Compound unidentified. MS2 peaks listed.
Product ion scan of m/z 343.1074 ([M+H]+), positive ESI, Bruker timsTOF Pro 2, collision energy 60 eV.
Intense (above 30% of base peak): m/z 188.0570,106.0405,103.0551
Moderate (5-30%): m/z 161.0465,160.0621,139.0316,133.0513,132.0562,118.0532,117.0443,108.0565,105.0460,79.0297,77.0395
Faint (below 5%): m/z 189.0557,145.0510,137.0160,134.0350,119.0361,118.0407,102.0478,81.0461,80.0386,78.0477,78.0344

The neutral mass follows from [M+H]+ as 343.1074 - 1.0073 = 342.1001 Da.
Formula: C16H15ClN6O, +1.6 ppm, RDBE 12 (one of 90 candidates at 10 ppm).
Major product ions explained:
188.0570 C8H6N5O+, loss of C8H10ClN
160.0621 C7H6N5+, loss of C9H10ClNO
139.0316 C8H8Cl+, loss of C8H8N6O
133.0513 C6H5N4+, loss of C10H11ClN2O
103.0551 C8H7+, loss of C8H9ClN6O
79.0297 C4H3N2+, loss of C12H13ClN4O
77.0395 C6H5+, loss of C10H11ClN6O; phenyl
Fragment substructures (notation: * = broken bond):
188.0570 *C(=O)Nc1cnn(-c2ncccn2)c1
160.0621 *Nc1cnn(-c2ncccn2)c1
139.0316 *C(C)c1ccc(Cl)cc1
103.0551 *c1ccc(C(*)C)cc1
We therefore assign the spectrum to CC(NC(=O)Nc1cnn(-c2ncccn2)c1)c1ccc(Cl)cc1, a compound of formula C16H15ClN6O.
